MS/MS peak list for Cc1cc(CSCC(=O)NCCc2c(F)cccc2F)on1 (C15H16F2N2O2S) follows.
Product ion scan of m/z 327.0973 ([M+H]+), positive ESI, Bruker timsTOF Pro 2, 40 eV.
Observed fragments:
- BIG PEAKS, above 30% of base peak: 141.052 [C8H7F2+]
- MID-SIZE PEAKS, 5-30%: 96.045 [C5H6NO+],101.039 [C8H5+],121.045 [C8H6F+],128.017 [C5H6NOS+],158.078 [C8H10F2N+]
- SMALL PEAKS, below 5%: 68.049 [C4H6N+],101.006 [C4H5OS+]
